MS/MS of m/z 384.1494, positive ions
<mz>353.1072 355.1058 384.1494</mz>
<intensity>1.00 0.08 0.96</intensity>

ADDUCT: [M+H]+
NEUTRAL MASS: 383.1416
FORMULA: C19H21N5O2S
FRAGMENTS: 353.1072 C18H17N4O2S+
NEUTRAL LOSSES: CH5N (methylamine) to 353.1072
SMILES: CNC(=O)CSc1nc2nn(-c3ccccc3)c(=O)c-2c2n1CCCCC2
INSTRUMENT: Bruker timsTOF Pro 2
COLLISION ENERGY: 20 eV
CCS: 192.4
